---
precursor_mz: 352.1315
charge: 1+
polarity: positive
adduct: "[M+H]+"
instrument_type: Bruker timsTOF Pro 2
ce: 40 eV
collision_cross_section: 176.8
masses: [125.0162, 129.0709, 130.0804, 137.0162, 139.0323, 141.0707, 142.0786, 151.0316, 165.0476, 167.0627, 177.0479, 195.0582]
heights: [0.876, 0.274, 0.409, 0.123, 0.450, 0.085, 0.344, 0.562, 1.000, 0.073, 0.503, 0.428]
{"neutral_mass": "351.1237", "precursor_ion": "C18H23ClNO4+", "fragments": "177.0479 C11H10Cl+, 165.0476 C10H10Cl+, 151.0316 C9H8Cl+, 139.0323 C8H8Cl+, 125.0162 C7H6Cl+", "diagnostic_ions": "125.0162 = chlorobenzyl", "formula": "C18H22ClNO4", "rdbe": "8", "groups": "carboxylic acid, amide, benzene ring, piperidine, aryl chloride", "smiles": "O=C(O)C1CCN(C(=O)C2(c3cccc(Cl)c3)CCOCC2)CC1"}
